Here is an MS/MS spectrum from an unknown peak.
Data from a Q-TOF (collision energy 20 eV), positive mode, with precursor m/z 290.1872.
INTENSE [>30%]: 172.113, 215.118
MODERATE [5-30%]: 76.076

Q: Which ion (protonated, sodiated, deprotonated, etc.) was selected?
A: [M+H]+
Q: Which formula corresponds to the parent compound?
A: C16H23N3O2
Q: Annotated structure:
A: Cc1ccc2c(CCNC(=O)NCC(C)O)cn(C)c2c1
Q: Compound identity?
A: 1-[2-(1,6-dimethyl-1H-indol-3-yl)ethyl]-3-[(2R)-2-hydroxypropyl]urea
